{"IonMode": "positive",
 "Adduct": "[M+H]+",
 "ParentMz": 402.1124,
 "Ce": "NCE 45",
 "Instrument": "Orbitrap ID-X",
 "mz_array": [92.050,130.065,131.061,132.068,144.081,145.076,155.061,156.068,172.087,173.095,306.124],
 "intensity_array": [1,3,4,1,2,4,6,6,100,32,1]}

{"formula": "C19H19N3O5S", "smiles": "COC(=O)c1ccc(S(=O)(=O)Nc2cc(C)nn2-c2ccccc2)cc1OC"}
